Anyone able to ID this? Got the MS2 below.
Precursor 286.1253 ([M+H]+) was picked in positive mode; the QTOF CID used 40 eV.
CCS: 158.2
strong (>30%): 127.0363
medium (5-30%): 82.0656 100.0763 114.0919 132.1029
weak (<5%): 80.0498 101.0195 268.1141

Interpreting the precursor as [M+H]+ gives M = 286.1253 - 1.0073, i.e. 285.1180 Da.
formula_candidates=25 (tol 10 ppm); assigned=C14H17F2NO3; error=+1.3 ppm; rdbe=6
Formulas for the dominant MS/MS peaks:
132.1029 C6H14NO2+, loss of C8H4F2O
127.0363 C7H5F2+, loss of C7H13NO3
114.0919 C6H12NO+, loss of C8H6F2O2
100.0763 C5H10NO+, loss of C9H8F2O2
82.0656 C5H8N+, loss of C9H10F2O3
Fragmentation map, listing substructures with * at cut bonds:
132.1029 *N1CC(OC)CC1CO
127.0363 *Cc1c(F)cccc1F
114.0919 *CC1CC(OC)CN1*
Note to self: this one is COC1CC(CO)N(C(=O)Cc2c(F)cccc2F)C1, C14H17F2NO3.
